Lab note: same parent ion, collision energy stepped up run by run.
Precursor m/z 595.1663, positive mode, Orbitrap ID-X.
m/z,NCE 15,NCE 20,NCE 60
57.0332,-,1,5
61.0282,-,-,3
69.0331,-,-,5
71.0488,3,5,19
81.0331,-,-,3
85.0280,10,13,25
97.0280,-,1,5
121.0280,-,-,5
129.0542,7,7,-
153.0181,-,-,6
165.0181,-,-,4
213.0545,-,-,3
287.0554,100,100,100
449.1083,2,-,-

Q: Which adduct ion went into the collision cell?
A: [M+H]+
Q: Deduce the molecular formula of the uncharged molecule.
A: C27H30O15
Q: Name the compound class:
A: Phenylpropanoids and polyketides > Flavonoids > Flavonoid glycosides
Q: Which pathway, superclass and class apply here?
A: Shikimates and Phenylpropanoids; Flavonoids; Flavonols
Q: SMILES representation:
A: c1cc(-c2oc3cc(O)cc(O)c3c(=O)c2OC2OC(CO)C(O)C(O)C2OC2OC(C)C(O)C(O)C2O)ccc1O
Q: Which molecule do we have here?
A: kaempferol 3-neohesperidoside
Q: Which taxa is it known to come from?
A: Ginkgo biloba, Clitoria ternatea, Allium ursinum, among others
